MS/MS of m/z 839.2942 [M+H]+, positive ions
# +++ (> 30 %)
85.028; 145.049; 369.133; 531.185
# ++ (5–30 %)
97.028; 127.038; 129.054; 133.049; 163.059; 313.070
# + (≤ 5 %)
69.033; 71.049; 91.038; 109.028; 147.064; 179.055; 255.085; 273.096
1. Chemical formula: C39H50O20
2. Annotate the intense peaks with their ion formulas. 531.185 C27H31O11+, 369.133 C21H21O6+, 145.049 C6H9O4+, 127.038 C6H7O3+, 85.028 C4H5O2+
3. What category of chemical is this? Phenylpropanoids and polyketides > Flavonoids
4. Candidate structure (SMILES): COc1ccc(-c2oc3c(CC=C(C)C)c(OC4OC(CO)C(O)C(O)C4O)cc(O)c3c(=O)c2OC2OC(C)C(O)C(OC3OC(CO)C(O)C(O)C3O)C2O)cc1
5. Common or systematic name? Epimedin A1
6. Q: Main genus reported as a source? Vancouveria
7. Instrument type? Orbitrap ID-X
8. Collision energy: 20% (normalized)
